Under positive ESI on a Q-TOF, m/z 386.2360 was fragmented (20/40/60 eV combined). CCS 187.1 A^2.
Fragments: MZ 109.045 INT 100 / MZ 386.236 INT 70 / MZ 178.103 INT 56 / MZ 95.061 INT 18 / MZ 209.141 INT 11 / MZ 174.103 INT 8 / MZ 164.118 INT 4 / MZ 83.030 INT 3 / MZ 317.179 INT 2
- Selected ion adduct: [M+H]+
- What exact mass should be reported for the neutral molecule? 385.2278
- Major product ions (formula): 209.141 C10H17N4O+, 178.103 C11H13FN+, 164.118 C9H14N3+, 109.045 C7H6F+
- Elemental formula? C21H28FN5O
- What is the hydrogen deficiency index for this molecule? 10
- Anyone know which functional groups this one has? amide, tertiary amine, benzene ring, pyrrolidine, aryl fluoride
- Proposed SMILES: CC(C)c1nnc2n1CC(NC(=O)C1CCCN1Cc1ccc(F)cc1)CC2
